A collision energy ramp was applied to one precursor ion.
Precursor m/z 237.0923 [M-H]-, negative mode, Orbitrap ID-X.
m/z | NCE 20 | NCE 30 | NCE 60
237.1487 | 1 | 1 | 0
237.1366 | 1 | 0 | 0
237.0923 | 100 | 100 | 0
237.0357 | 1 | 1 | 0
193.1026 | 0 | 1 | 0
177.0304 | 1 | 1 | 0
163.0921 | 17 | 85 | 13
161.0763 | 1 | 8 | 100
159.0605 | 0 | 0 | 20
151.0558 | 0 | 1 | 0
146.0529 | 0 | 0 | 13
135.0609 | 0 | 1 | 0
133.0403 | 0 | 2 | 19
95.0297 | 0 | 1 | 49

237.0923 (C13H14FO3-) rules the low-energy spectrum, and 161.0763 (C11H10F-) rules the high-energy one.
- Formula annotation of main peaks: 163.0921 C11H12F-, 161.0763 C11H10F-, 159.0605 C11H8F-, 146.0529 C10H7F-, 95.0297 C6H4F-
- Predicted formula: C13H15FO3
- Any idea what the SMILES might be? C1COCCC1(Cc1ccc(F)cc1)C(=O)O
